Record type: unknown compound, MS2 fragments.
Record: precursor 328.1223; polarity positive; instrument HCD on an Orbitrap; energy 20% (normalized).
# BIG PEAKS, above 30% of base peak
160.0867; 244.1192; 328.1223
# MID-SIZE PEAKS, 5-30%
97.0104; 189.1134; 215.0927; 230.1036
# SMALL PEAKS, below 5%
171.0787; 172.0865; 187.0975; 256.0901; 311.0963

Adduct [M+H]+ -> M = 328.1223 - 1.0073 = 327.1150 Da
Of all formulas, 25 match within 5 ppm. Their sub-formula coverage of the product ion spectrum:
C16H17N5OS -1.1 ppm, 100%
C8H19ClFN9S -2.0 ppm, 98%
C13H15F2N5O3 +2.2 ppm, 89%
C13H18FN5O2S -4.6 ppm, 97%
Formula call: C16H17N5OS | -1.1 ppm | RDBE 11
Peak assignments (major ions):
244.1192 C12H14N5O+, loss of C4H4S
215.0927 C11H11N4O+, loss of C5H7NS
189.1134 C10H13N4+, loss of C6H5NOS
160.0867 C9H10N3+, loss of C7H8N2OS
97.0104 C5H5S+, loss of C11H13N5O
Substructure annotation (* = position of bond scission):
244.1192 *CNC(=O)N1CCc2c(cnc3cc(C)nn23)C1
215.0927 *C(=O)N1CCc2c(cnc3cc(C)nn23)C1
189.1134 *N1CCc2c(cnc3cc(C)nn23)C1
97.0104 *Cc1cccs1
These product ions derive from Cc1cc2ncc3c(n2n1)CCN(C(=O)NCc1cccs1)C3, molecular formula C16H17N5OS.
